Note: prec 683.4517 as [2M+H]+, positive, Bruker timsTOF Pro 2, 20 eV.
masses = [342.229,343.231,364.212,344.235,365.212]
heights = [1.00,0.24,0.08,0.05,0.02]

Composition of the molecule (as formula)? C19H27N5O
